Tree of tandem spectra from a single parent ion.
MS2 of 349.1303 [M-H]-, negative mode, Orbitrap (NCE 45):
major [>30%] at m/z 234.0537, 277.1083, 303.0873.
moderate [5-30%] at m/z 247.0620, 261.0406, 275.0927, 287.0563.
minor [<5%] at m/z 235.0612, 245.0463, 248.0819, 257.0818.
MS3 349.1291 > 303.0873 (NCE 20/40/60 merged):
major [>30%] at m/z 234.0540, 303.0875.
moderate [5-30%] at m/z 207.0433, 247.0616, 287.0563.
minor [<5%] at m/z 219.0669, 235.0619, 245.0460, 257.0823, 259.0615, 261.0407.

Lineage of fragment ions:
C19H17N4O3- -(C2H6O)-> C17H11N4O2-
1. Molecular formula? C19H18N4O3
2. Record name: JAK3-IN-6
3. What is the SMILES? C=C(C)C(=O)Nc1cccc(-c2ncnc3[nH]cc(C(=O)OCC)c23)c1
